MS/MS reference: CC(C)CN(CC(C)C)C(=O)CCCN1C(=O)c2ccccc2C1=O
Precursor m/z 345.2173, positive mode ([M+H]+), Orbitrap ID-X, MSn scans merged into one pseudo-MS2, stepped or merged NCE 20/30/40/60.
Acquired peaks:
[51.0229[11] = C4H3+,57.0698[38] = C4H9+,69.0334[8] = C4H5O+,74.0962[18] = C4H12N+,77.0384[13] = C6H5+,86.0598[8] = C4H8NO+,95.0490[14] = C6H7O+,105.0333[12] = C7H5O+,105.0446[4],108.0443[5],130.0286[21] = C8H4NO+,130.1588[63] = C8H20N+,133.0283[23] = C8H5O2+,142.1224[7] = C8H16NO+,148.0391[10] = C8H6NO2+,160.0392[100] = C9H6NO2+,188.0705[71] = C11H10NO2+,198.1852[6] = C12H24NO+,216.0654[59] = C12H10NO3+,345.2167[83] = C20H29N2O3+]
